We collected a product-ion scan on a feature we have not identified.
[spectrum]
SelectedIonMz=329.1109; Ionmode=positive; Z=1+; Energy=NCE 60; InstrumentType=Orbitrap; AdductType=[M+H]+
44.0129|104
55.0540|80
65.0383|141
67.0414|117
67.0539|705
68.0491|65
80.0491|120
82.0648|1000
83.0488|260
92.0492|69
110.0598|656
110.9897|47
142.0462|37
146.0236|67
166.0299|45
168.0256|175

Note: [M+H]+ assumed; M = 329.1109 - 1.0073 = 328.1036 Da.
Formula: C15H15F3N2O3, +0.4 ppm, RDBE 8 (one of 37 candidates at 5 ppm).
With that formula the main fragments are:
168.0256 C8H4F2NO+, loss of C7H12FNO2
110.0598 C6H8NO+, loss of C9H8F3NO2
83.0488 C5H7O+, loss of C10H9F3N2O2
82.0648 C5H8N+, loss of C10H8F3NO3
80.0491 C5H6N+, loss of C10H10F3NO3
67.0539 C5H7+, loss of C10H9F3N2O3
65.0383 C5H5+, loss of C10H11F3N2O3
Annotation: COC(CNC(=O)Nc1ccccc1C(F)(F)F)c1ccco1, C15H15F3N2O3
